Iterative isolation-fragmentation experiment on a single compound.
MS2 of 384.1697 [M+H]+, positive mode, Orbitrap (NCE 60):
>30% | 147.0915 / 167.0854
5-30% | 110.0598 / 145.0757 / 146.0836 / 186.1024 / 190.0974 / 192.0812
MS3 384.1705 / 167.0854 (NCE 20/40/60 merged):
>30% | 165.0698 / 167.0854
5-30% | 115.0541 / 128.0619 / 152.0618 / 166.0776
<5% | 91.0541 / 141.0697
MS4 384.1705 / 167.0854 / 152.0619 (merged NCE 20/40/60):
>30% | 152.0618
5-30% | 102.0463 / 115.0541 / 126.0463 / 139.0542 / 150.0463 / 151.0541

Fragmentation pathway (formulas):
C24H22N3O2+, minus C11H11N3O2 gives C13H11+, minus CH3 gives C12H8+
Q: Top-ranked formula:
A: C24H21N3O2
Q: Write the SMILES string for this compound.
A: Cc1nc2cccc(C)n2c(=O)c1NC(=O)Cc1ccc(-c2ccccc2)cc1
